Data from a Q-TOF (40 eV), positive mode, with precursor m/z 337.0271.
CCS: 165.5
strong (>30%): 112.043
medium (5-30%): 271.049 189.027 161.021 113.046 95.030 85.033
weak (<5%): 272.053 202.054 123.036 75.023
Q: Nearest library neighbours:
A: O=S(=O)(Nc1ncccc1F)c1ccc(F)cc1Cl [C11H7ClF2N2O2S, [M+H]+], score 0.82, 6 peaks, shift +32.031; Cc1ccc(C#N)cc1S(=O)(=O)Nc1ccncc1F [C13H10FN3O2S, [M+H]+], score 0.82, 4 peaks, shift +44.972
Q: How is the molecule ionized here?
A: [M+H]+
Q: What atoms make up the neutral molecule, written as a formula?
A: C12H8F4N2O3S
Q: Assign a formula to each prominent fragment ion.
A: 161.021 C7H4F3O+; 112.043 C5H5FN2+
Q: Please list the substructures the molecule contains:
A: sulfonamide, benzene ring, pyridine, trifluoromethyl, aryl fluoride
Q: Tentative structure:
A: O=S(=O)(Nc1ncccc1F)c1cccc(OC(F)(F)F)c1
Q: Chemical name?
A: N-(3-fluoropyridin-2-yl)-3-(trifluoromethoxy)benzene-1-sulfonamide
